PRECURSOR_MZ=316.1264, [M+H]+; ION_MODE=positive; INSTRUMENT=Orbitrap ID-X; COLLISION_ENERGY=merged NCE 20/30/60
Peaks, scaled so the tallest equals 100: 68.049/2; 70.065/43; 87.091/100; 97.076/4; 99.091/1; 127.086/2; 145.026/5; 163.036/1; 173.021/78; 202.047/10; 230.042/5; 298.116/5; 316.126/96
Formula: C14H16F3N3O2
Smiles: O=C(CNC(=O)c1cccc(C(F)(F)F)c1)NC1CCNC1
